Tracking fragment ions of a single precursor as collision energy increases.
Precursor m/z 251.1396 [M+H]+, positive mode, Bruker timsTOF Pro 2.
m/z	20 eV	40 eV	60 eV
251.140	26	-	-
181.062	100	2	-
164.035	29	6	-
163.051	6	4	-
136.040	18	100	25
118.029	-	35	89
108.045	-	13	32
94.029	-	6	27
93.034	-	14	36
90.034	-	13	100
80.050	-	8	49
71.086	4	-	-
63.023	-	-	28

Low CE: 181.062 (C8H9N2O3+) most intense. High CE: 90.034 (C6H4N+) most intense.
{"fragments": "181.062 C8H9N2O3+, 164.035 C8H6NO3+, 136.040 C7H6NO2+, 118.029 C7H4NO+, 108.045 C6H6NO+, 94.029 C5H4NO+, 90.034 C6H4N+, 80.050 C5H6N+", "formula": "C13H18N2O3", "smiles": "Cc1nc(C(=O)NC(C)C(C)C)ccc1C(=O)O", "name": "2-methyl-6-[(3-methylbutan-2-yl)carbamoyl]pyridine-3-carboxylic acid"}
